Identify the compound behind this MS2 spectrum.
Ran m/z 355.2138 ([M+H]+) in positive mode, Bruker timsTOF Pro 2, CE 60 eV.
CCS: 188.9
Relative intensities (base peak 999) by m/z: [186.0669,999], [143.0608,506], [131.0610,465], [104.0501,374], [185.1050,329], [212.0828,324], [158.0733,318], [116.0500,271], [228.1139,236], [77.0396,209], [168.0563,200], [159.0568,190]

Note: [M+H]+ assumed; M = 355.2138 - 1.0073 = 354.2065 Da.
37 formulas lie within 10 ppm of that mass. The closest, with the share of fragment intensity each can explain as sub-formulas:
C20H26N4O2 +2.7 ppm, 100%
C15H27ClN8 +5.1 ppm, 77%
C18H25F3N4 +9.6 ppm, 77%
Looks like C20H26N4O2 is the answer: fragments fit, +2.7 ppm, RDBE 10.
Sub-formulas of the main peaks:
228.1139 C13H14N3O+, loss of C7H13NO
212.0828 C12H10N3O+, loss of C8H17NO
186.0669 C10H8N3O+, loss of C10H19NO
168.0563 C10H6N3+, loss of C10H21NO2
158.0733 C9H8N3+, loss of C11H19NO2
143.0608 C9H7N2+, loss of C11H20N2O2
104.0501 C7H6N+, loss of C13H21N3O2
77.0396 C6H5+, loss of C14H22N4O2; phenyl
Likely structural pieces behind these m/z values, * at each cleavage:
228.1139 *C(=O)Nc1cnn(-c2ccccc2)c1C(C)C
186.0669 *C(=O)Nc1cnn(-c2ccccc2)c1*
158.0733 *Nc1cnn(-c2ccccc2)c1*
143.0608 *c1cnn(-c2ccccc2)c1*
Match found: C20H26N4O2 / CC(C)c1c(NC(=O)NC23CC2COC3(C)C)cnn1-c1ccccc1
